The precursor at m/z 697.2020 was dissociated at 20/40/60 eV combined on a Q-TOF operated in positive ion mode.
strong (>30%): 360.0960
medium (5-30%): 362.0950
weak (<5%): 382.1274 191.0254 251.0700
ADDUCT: [2M+Na]+
FORMULA: C16H17F2N3OS
GROUPS: urea; benzene ring; thiazole; aryl fluoride
SMILES: CCC(NC(=O)N1CCc2c(F)ccc(F)c2C1)c1nccs1
NAME: 5,8-difluoro-N-[1-(1,3-thiazol-2-yl)propyl]-1,2,3,4-tetrahydroisoquinoline-2-carboxamide
